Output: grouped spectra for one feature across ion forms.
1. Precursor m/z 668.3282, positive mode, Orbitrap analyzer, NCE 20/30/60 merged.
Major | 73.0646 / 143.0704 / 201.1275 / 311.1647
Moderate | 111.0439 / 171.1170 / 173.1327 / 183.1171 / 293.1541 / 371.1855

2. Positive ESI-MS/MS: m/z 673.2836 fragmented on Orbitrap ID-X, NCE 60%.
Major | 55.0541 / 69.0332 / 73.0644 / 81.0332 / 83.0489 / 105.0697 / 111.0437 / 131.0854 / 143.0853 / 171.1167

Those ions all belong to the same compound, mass 650.2944 from 668.3282 as [M+NH4]+; 650.2944 from 673.2836 as [M+Na]+.
Formula	C33H46O13
Fragments	from the [M+Na]+ precursor, 83.0489 C5H7O+; 81.0332 C5H5O+; 73.0644 C4H9O+; 69.0332 C4H5O+; 55.0541 C4H7+
Class	Organic acids and derivatives > Carboxylic acids and derivatives > Pentacarboxylic acids and derivatives
Np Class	Terpenoids; Diterpenoids
Name	Clerodendrin b acetate
Smiles	O=C(C)OCC12C(OC(C)=O)CC(C)C(C)(C3CC4C=COC4O3)C1CC(OC(C)=O)C(OC(=O)C(C)(CC)OC(C)=O)C21CO1
Reported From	Volkameria inermis
